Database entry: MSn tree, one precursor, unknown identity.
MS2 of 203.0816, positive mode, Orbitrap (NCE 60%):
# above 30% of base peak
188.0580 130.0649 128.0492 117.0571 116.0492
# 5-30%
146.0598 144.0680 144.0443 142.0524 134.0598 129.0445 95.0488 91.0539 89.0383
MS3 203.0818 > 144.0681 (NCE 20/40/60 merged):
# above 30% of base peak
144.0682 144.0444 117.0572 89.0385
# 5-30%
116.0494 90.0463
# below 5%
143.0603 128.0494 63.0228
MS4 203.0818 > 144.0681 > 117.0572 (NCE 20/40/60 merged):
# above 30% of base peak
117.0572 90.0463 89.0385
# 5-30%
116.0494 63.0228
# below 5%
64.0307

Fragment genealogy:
C11H11N2O2+ -(C2H3O2)-> C9H8N2+ -(CHN)-> C8H7N+
By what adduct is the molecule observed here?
[M+H]+
Which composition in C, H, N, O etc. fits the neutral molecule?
C11H10N2O2
Assigned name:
2-(methylamino)quinoline-4-carboxylic acid
Output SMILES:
c1(C(=O)O)cc(NC)nc2ccccc12
